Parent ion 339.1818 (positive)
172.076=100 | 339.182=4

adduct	[M+H]+
neutral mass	338.1743
candidate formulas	C19H22N4O2 (+0.7 ppm), C12H22N10S (-1.3 ppm), C16H26ClF3N2 (+2.6 ppm), C14H23ClN8 (+3.3 ppm); 20 CHNOPSFCl formulas within 5 ppm
formula	C19H22N4O2
fragments	172.076 C11H10NO+
smiles	CCn1cc(C(=O)N2CCCC(c3nc(C)no3)C2)c2ccccc21
instrument	Orbitrap ID-X
collision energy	NCE 15
